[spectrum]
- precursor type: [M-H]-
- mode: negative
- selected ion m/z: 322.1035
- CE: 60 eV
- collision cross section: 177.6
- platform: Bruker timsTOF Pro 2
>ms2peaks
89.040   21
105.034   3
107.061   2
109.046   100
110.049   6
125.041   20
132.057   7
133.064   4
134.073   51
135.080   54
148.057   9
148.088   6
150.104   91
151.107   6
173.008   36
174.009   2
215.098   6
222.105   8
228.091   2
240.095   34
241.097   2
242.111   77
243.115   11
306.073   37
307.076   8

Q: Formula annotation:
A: C15H18FN3O2S
Q: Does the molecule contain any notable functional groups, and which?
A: aniline nitrogen; sulfonamide; benzene ring; pyrimidine; aryl fluoride
Q: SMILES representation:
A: Cc1cc(F)cc(S(=O)(=O)Nc2cnc(C(C)(C)C)nc2)c1
Q: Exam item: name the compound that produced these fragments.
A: N-(2-tert-butylpyrimidin-5-yl)-3-fluoro-5-methylbenzene-1-sulfonamide
